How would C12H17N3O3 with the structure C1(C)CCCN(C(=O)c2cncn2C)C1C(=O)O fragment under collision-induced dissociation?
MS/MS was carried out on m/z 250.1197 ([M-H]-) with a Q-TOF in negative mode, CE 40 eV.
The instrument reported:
67.0288 3
81.0451 100
92.0504 11
104.0505 7
107.0237 8
122.0605 27
124.0769 55
148.0770 2
Collision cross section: 167.0
